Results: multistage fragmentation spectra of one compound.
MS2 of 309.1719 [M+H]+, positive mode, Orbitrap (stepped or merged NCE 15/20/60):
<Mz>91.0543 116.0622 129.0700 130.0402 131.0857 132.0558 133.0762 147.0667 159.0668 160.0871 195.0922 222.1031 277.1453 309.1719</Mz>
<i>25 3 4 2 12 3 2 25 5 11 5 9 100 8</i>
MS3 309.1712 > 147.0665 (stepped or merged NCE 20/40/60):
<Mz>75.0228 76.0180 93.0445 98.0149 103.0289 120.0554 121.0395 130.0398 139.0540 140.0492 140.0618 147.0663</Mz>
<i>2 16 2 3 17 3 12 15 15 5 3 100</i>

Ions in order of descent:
C18H21N4O+ -(C11H14O)-> C7H7N4+
formula	C18H20N4O
smiles	O(C)C(CC)(CNc1ncnc2cnccc12)c1ccccc1
name	N-(2-Methoxy-2-phenylbutyl)pyrido[3,4-d]pyrimidin-4-amine
